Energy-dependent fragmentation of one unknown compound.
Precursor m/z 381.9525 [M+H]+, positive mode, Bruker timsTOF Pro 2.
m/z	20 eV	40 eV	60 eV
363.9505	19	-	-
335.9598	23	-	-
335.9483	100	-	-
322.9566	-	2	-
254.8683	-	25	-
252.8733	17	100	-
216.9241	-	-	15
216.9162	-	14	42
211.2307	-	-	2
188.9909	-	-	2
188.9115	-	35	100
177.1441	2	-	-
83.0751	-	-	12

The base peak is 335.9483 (C11H12BrClNO2S+) when the collision energy is low and 188.9115 (C6H3BrCl+) when it is high.
Top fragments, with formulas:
335.9483 C11H12BrClNO2S+; 252.8733 C6H3BrClO2S+; 188.9115 C6H3BrCl+
Q: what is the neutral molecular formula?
C12H13BrClNO4S
Deduced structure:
O=C(O)C1CCCN(S(=O)(=O)c2cc(Cl)ccc2Br)C1
